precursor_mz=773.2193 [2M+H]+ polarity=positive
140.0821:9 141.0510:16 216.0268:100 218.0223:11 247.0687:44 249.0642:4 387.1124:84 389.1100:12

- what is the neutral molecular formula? C16H20F2N4OS2
- Peak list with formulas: 141.0510 C8H7F2+
- DBE: 8
- What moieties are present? amide, thioether, benzene ring, aryl fluoride
- Top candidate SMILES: CCCNc1nnc(SCC(=O)N(C)C(C)c2ccc(F)c(F)c2)s1
- Instrument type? Bruker timsTOF Pro 2
- Which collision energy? 20/40/60 eV combined
- Collision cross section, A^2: 256.5
